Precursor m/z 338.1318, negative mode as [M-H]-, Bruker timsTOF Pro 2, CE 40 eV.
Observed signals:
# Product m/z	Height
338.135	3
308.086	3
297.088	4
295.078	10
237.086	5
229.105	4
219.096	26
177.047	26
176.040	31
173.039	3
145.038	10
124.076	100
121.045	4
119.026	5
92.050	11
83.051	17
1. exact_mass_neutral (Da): 339.1394
2. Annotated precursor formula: C16H18F2N3O3-
3. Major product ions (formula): 177.047 C9H6FN2O-; 176.040 C9H5FN2O-; 124.076 C7H10NO-
4. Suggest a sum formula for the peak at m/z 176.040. C9H5FN2O-
5. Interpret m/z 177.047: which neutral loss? C7H12FNO2
6. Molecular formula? C16H19F2N3O3
7. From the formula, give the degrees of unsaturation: 8
8. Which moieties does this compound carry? amide; pyridine
9. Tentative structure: Cc1nc(C(C)C)oc1C(=O)NCc1cccnc1OCC(F)F
